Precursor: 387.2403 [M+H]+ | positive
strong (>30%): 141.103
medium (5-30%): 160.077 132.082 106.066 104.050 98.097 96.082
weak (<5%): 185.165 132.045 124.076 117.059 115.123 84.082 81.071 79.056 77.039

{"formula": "C21H30N4O3", "fragments": "160.077 C10H10NO+, 141.103 C7H13N2O+, 132.082 C9H10N+, 98.097 C6H12N+, 96.082 C6H10N+", "smiles": "c1ccccc1N1CCC(NC(=O)N2CCCC(CNC(=O)C(C)C)C2)C1=O", "instrument": "Bruker timsTOF Pro 2", "collision_energy": "60 eV"}
